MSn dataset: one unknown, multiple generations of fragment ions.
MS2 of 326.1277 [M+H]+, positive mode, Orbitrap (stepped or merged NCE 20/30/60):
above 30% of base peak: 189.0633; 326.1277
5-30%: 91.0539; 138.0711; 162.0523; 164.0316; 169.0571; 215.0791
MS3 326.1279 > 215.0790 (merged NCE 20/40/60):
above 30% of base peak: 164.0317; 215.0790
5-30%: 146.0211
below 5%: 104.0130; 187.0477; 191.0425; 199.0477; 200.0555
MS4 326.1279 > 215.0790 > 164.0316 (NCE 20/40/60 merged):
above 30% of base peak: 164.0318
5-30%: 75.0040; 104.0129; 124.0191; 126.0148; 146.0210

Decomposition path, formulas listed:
C16H16F4N3+ -(C6H6FN)-> C10H10F3N2+ -(CH6FN)-> C9H4F2N+
FORMULA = C16H15F4N3
NAME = 1-(2-fluorophenyl)-4-[4-(trifluoromethyl)pyridin-2-yl]piperazine
SMILES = Fc1ccccc1N1CCN(c2cc(C(F)(F)F)ccn2)CC1
